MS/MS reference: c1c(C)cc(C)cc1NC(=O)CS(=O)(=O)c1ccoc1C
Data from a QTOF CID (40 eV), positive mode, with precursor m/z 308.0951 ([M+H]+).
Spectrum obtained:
intense (above 30% of base peak): 107.075, 122.097 [C8H12N+], 144.996 [C5H5O3S+]
moderate (5-30%): 97.029, 105.071 [C8H9+], 106.068, 134.097 [C9H12N+], 145.090 [C10H11N+], 147.069 [C9H9NO+]
faint (below 5%): 77.039 [C6H5+], 79.055, 81.034 [C5H5O+], 103.055 [C8H7+], 109.029, 121.089 [C8H11N+], 162.092 [C10H12NO+]
CCS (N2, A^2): 173.0
